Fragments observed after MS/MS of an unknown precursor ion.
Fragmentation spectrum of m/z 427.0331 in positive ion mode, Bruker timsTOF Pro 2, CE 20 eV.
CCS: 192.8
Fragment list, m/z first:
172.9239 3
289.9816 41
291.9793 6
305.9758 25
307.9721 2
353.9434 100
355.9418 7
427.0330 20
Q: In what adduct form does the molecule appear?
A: [M+H]+
Q: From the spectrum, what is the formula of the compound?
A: C17H19BrN2O4S
Q: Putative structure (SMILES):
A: c1cc(C(=O)N2CCc3cc(S(=O)(=O)N(CC)CC)ccc32)oc1Br
Q: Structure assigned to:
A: 1-(5-bromofuran-2-carbonyl)-N,N-diethyl-2,3-dihydro-1H-indole-5-sulfonamide
